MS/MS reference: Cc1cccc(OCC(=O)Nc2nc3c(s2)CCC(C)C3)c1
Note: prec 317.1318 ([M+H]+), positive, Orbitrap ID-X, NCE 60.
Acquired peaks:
181.0791:999[C9H13N2S+] 168.0713:367[C8H12N2S+] 126.0242:279[C5H6N2S+] 169.0791:226[C8H13N2S+] 154.0680:176[C8H12NS+] 91.0538:142[C7H7+] 139.0320:125[C6H7N2S+] 93.0695:114[C7H9+]
